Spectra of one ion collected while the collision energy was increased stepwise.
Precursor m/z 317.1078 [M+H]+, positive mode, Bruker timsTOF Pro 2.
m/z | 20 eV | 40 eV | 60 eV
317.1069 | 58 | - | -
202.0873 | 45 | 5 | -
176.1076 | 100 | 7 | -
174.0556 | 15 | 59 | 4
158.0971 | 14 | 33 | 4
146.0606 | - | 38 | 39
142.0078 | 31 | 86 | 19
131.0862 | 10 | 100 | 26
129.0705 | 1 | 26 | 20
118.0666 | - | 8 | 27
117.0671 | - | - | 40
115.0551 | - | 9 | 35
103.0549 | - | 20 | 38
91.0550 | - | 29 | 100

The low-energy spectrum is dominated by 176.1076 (C11H14NO+), the high-energy spectrum by 91.0550 (C7H7+).
Fragments	202.0873 C12H12NO2+; 176.1076 C11H14NO+; 174.0556 C10H8NO2+; 158.0971 C11H12N+; 146.0606 C9H8NO+; 142.0078 C4H4N3OS+; 131.0862 C10H11+; 129.0705 C10H9+
Formula	C15H16N4O2S
Smiles	Cc1nnc(NC(=O)N2CCC3(C2)OCc2ccccc23)s1
